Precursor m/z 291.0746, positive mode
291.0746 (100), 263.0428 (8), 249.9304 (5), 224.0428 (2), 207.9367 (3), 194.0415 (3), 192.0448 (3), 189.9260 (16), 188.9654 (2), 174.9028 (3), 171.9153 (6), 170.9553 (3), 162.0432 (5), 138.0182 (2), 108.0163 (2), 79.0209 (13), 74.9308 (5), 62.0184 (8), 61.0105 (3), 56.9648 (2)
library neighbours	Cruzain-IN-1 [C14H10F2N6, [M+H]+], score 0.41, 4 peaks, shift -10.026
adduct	[M+Na]+
formula	C15H12N2O3
fragments	263.0428 C13H8N2NaO3+
neutral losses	C2H4 (ethylene) to 263.0428
groups	ester; benzene ring; pyridine
smiles	CCOC(=O)c1c[nH]c2c(ccc3cccnc32)c1=O
instrument	Orbitrap ID-X
collision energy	stepped or merged NCE 20/30/60
